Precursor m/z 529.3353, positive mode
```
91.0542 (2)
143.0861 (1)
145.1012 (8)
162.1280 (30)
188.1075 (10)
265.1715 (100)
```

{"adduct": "[2M+H]+", "neutral_mass": "264.1638", "formula": "C15H21FN2O", "diagnostic_ions": "91.0542 = benzyl/tropylium", "name": "3-benzyl-N-(3-fluoropropyl)pyrrolidine-1-carboxamide", "smiles": "O=C(NCCCF)N1CCC(Cc2ccccc2)C1", "instrument": "Bruker timsTOF Pro 2", "collision_energy": "40 eV", "ccs": "229.8"}
